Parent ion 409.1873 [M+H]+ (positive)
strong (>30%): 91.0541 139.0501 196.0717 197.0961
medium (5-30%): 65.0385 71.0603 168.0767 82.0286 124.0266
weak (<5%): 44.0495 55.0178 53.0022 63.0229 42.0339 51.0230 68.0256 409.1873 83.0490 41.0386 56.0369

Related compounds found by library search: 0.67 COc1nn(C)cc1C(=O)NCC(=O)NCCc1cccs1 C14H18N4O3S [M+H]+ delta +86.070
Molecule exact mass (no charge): 408.1798
Predicted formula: C22H24N4O4
Indicative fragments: 91.0541 = benzyl/tropylium
Structure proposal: COc1nn(C)cc1C(=O)NCC(=O)NCc1ccc(OCc2ccccc2)cc1
Which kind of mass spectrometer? Orbitrap ID-X, MSn scans merged into one pseudo-MS2
Energy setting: stepped or merged NCE 15/20/40/60
